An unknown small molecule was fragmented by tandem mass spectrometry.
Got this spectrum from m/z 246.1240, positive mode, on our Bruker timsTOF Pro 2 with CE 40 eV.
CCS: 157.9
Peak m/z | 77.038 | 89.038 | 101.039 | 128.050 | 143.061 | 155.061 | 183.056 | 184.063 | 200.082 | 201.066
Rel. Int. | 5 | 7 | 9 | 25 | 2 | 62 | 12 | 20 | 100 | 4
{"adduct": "[M+H]+", "neutral_losses": "C2H6O (ethanol) to 200.082", "formula": "C13H15N3O2", "smiles": "CCOC(=O)c1ccn(-c2cccc(CN)c2)n1"}
